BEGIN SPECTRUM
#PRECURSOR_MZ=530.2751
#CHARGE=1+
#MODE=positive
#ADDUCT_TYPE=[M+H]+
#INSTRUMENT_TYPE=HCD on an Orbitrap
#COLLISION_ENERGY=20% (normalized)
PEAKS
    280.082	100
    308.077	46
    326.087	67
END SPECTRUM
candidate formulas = C29H39NO8 (+0.5 ppm), C24H46Cl2FN3O2S (+1.2 ppm), C30H41ClFN3S (-2.9 ppm), C27H36FN5O5 (-4.2 ppm), C19H40ClF4N5O5 (+4.6 ppm); 107 CHNOPSFCl formulas within 5 ppm
formula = C29H39NO8
smiles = COc1cc2c(c(O)c1OCC=C(C)CCC=C(C)CCC=C(C)C)CN(C(CCC(=O)O)C(=O)O)C2=O
